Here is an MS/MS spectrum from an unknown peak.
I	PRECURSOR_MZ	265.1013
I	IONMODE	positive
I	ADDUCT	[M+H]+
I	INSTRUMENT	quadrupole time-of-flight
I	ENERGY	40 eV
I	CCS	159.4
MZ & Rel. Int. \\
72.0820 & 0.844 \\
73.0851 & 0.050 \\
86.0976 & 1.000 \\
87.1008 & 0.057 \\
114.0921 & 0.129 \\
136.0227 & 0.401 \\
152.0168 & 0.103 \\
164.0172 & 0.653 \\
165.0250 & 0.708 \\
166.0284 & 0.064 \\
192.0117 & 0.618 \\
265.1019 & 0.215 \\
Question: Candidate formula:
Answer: C13H16N2O2S
Question: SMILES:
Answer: CCN(CC)C(=O)Cn1ccc(=O)c2sccc21
Question: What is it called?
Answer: N,N-diethyl-2-{7-oxo-4H,7H-thieno[3,2-b]pyridin-4-yl}acetamide
